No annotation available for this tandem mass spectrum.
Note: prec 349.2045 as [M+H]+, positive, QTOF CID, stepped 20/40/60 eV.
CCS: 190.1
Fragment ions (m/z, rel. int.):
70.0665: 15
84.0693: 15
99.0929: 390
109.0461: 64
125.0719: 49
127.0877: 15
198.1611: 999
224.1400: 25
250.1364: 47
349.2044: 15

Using [M+H]+, the arithmetic 349.2045 - 1.0073 gives 348.1972 Da for M.
Elemental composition C18H25FN4O2 (+3.1 ppm, RDBE 8), picked from 31 formulas within 10 ppm.
Main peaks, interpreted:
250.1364 C13H17FN3O+, loss of C5H9NO
198.1611 C10H20N3O+, loss of C8H6FNO
109.0461 C7H6F+, loss of C11H20N4O2; fluorobenzyl
99.0929 C5H11N2+, loss of C13H15FN2O2
Which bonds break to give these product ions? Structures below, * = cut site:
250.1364 *CN1CCN(C(=O)NCc2ccc(F)cc2)CC1
198.1611 *N1CCN(CC(=O)N2CCCC2)CC1
109.0461 *Cc1ccc(F)cc1
99.0929 *CN1CCN(*)CC1
Spectrum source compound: O=C(CN1CCN(C(=O)NCc2ccc(F)cc2)CC1)N1CCCC1, C18H25FN4O2.
